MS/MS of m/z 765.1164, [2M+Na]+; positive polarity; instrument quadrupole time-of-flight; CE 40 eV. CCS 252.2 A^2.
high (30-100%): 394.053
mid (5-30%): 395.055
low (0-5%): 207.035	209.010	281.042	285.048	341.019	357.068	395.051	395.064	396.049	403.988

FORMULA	C16H15F2NO5S
